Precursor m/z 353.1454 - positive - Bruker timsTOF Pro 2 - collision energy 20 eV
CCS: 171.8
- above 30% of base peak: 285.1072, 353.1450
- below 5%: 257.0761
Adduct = [M+H]+
Formula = C16H21FN4O2S
Smiles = Fc1ccc(S(=O)(=O)N2CCN(CCCn3ccnc3)CC2)cc1
